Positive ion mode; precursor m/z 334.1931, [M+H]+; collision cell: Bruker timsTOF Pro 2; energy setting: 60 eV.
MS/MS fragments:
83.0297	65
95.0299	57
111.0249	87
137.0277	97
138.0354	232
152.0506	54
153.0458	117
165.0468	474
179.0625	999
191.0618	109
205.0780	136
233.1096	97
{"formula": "C18H24FN3O2", "smiles": "CC(C)(C)C(=O)NCC1CCCN(c2nc3ccc(F)cc3o2)C1", "name": "N-{[1-(6-fluoro-1,3-benzoxazol-2-yl)piperidin-3-yl]methyl}-2,2-dimethylpropanamide"}
